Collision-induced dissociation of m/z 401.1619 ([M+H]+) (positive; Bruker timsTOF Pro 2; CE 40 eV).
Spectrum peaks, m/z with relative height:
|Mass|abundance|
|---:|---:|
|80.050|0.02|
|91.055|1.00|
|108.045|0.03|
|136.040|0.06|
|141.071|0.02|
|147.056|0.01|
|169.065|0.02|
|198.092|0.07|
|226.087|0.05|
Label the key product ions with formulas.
226.087 C14H12NO2+, 136.040 C7H6NO2+, 91.055 C7H7+
What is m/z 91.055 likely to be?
C7H7+
Class-specific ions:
91.055 = benzyl/tropylium
Elemental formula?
C23H20N4O3
Sum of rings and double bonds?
16
Functional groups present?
amide, benzene ring, pyridine, pyrimidine
State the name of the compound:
N-benzyl-1-methyl-2-oxo-N-[(4-oxo-3,4-dihydroquinazolin-2-yl)methyl]-1,2-dihydropyridine-4-carboxamide
What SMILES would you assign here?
Cn1ccc(C(=O)N(Cc2ccccc2)Cc2nc3ccccc3c(=O)[nH]2)cc1=O
